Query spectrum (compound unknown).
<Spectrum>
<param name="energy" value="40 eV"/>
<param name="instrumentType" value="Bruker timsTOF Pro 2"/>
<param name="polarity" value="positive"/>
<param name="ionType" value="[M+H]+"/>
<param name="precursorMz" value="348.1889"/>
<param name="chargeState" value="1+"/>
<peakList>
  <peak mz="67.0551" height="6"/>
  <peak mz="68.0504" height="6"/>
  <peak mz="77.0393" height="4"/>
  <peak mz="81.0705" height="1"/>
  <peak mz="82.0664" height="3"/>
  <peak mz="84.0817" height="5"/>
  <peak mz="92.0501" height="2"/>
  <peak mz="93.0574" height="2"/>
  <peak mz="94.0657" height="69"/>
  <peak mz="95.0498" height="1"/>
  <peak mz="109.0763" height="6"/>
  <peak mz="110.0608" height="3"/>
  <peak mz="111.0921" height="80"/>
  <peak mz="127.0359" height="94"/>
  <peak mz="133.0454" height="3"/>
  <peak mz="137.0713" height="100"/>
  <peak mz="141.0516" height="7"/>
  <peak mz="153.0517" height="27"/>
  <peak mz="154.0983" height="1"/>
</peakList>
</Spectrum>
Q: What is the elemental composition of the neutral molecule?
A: C19H23F2N3O
Q: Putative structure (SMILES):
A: N#CC1CCN(C(=O)NCC2(c3c(F)cccc3F)CCCC2)CC1
